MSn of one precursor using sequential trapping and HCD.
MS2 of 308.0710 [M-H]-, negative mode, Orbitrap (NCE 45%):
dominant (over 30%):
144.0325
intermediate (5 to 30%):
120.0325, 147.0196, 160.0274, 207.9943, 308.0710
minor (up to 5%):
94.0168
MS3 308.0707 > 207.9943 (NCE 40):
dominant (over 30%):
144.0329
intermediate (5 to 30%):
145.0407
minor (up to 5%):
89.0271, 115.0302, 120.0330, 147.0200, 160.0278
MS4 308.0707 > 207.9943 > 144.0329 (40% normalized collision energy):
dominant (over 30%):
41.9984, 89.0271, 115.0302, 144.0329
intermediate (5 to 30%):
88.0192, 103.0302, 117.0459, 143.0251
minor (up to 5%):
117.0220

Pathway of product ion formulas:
C13H14N3O4S- -(C5H10NO)-> C8H4N2O3S- -(O2S)-> C8H4N2O-
Which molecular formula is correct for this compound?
C13H15N3O4S
Output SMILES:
O=c1cnc2cc(S(=O)(=O)N3CCCC(O)C3)ccc2[nH]1
